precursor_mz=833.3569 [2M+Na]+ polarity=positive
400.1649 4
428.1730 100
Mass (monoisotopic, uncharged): 405.1835. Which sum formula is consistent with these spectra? C19H27N5O3S. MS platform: Bruker timsTOF Pro 2. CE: 40 eV. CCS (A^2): 279.6.
